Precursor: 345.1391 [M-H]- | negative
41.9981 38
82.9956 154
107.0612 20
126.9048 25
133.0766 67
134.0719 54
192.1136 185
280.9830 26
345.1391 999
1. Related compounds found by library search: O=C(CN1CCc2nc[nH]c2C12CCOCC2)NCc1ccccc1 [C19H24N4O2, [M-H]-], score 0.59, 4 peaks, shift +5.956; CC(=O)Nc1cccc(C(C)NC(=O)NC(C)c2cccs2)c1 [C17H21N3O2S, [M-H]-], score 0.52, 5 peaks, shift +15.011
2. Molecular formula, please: C17H22N4O2S
3. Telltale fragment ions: 41.9981 = cyanate
4. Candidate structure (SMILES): O=C(CN1CCc2[nH]cnc2C12CCOCC2)NCc1cccs1
5. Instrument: Orbitrap ID-X
6. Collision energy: merged NCE 20/45/60
